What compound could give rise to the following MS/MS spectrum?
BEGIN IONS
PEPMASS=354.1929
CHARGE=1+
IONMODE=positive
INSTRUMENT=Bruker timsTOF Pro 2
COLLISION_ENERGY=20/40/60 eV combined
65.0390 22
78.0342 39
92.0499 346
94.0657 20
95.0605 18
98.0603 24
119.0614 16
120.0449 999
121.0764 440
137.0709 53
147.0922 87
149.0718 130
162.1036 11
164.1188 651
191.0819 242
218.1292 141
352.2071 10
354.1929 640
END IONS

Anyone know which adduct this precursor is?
[M+H]+
Monoisotopic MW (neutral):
353.1852
What's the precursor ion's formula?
C19H24N5O2+
Give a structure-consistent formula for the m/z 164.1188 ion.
C9H14N3+
Loss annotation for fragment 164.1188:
C10H10N2O2
Elemental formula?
C19H23N5O2
Contained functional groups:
amide; aniline nitrogen; pyridine; piperazine
Connectivity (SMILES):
Cc1ccc(C(=O)NCCC(=O)N2CCN(c3ccccn3)CC2)cn1
